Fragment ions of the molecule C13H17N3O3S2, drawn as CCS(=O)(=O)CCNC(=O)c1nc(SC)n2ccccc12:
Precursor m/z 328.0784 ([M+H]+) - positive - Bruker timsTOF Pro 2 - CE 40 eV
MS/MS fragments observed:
117.045	5	C7H5N2+
119.061	3	C7H7N2+
129.045	3	C8H5N2+
136.022	3
148.010	3	C7H4N2S+
163.033	45	C8H7N2S+
165.030	3
191.028	100	C9H7N2OS+
193.025	6
CCS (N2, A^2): 171.3
